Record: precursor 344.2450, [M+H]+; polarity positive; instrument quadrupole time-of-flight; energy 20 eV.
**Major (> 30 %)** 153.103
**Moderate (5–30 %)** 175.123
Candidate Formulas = C19H29N5O (+1.5 ppm), C19H37NS2 (+2.9 ppm), C17H34N3O2P (-3.3 ppm), C14H29F4N5 (+5.3 ppm); 12 CHNOPSFCl formulas within 10 ppm
Formula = C19H29N5O
Fragments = 175.123 C11H15N2+; 153.103 C8H13N2O+
Smiles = Cc1nn(CCO)c(C)c1CNCc1cccnc1N1CCCCC1
